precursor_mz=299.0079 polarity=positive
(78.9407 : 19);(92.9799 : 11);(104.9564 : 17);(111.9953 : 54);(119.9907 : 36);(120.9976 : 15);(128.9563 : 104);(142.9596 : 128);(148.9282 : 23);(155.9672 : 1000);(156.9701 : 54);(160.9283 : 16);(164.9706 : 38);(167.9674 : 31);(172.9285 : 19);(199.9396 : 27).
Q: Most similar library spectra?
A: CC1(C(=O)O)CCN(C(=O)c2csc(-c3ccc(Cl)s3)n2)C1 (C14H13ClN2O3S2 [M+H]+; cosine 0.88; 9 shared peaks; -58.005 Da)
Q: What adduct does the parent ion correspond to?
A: [M+H]+
Q: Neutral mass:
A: 298.0001
Q: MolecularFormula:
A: C12H11ClN2OS2
Q: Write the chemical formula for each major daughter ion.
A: 164.9706 C7H3NS2+
Q: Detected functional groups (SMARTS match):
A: amide, thiophene, thiazole, aryl chloride
Q: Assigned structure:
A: CN(C(=O)c1csc(-c2ccc(Cl)s2)n1)C1CC1
Q: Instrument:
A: Bruker timsTOF Pro 2
Q: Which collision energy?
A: 60 eV
Q: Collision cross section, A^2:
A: 162.4
